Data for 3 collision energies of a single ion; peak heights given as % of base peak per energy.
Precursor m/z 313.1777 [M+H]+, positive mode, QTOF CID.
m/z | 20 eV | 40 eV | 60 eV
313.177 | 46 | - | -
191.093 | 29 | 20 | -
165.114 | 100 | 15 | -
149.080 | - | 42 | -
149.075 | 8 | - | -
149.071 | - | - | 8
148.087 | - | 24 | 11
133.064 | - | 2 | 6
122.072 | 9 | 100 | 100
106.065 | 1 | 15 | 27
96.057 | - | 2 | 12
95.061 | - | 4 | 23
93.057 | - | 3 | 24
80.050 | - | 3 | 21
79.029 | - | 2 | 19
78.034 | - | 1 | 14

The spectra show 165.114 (C8H13N4+) as the strongest signal at low energy, with 122.072 (C6H8N3+) taking its place at high energy.
{"formula": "C16H20N6O", "smiles": "O=C(NCCc1cccnc1)N1CCN(c2ncccn2)CC1"}
